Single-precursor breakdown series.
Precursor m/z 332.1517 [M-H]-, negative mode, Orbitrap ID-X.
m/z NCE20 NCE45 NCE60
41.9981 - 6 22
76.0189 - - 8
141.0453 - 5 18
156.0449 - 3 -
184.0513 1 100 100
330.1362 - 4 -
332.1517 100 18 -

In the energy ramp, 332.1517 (C19H18N5O-) starts as the base peak and 184.0513 (C10H6N3O-) ends as it.
fragments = 184.0513 C10H6N3O-; 141.0453 C9H5N2-; 41.9981 CNO-
formula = C19H19N5O
smiles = O=C(Nc1cccc(-c2ccn[nH]2)c1)c1ccc(N2CCCC2)nc1
